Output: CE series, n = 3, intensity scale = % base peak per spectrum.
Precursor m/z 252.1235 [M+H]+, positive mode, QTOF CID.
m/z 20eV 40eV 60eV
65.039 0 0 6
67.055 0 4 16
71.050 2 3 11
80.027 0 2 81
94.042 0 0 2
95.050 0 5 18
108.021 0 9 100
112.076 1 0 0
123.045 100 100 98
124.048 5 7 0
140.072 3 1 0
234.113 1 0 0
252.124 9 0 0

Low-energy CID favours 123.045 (C7H7O2+), whereas high-energy CID favours 108.021 (C6H4O2+).
{"fragments": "123.045 C7H7O2+, 108.021 C6H4O2+, 95.050 C6H7O+, 80.027 C5H4O+, 71.050 C4H7O+, 67.055 C5H7+", "formula": "C13H17NO4", "smiles": "C1(CC(=O)O)CC(NC(=O)c2ccoc2CC)C1"}
